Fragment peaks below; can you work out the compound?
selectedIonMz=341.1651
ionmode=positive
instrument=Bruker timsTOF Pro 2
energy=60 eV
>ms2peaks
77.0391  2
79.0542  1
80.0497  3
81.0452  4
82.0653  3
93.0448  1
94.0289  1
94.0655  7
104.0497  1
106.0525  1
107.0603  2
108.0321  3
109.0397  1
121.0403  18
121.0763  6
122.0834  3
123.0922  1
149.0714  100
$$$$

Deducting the [M+H]+ adduct from the precursor gives 341.1651 - 1.0073 = 340.1578 Da.
Mass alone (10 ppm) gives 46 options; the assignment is C15H24N4O3S, error +2.7 ppm, RDBE 6.
Annotated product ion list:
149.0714 C8H9N2O+, loss of C7H16N2O2S
121.0763 C7H9N2+, loss of C8H16N2O3S
121.0403 C6H5N2O+, loss of C9H20N2O2S
108.0321 C5H4N2O+, loss of C10H21N2O2S
94.0655 C6H8N+, loss of C9H17N3O3S
82.0653 C5H8N+, loss of C10H17N3O3S
81.0452 C4H5N2+, loss of C11H20N2O3S
Rough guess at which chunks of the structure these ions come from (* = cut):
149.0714 *C(=O)c1cnn2c1CCCC2
121.0763 *c1cnn2c1CCCC2
94.0655 *CC1CCN(*)CC1
82.0653 *C1CCN(*)CC1
Verdict: O=C(c1cnn2c1CCCC2)N1CCC(CNS(C)(=O)=O)CC1 (formula C15H24N4O3S).
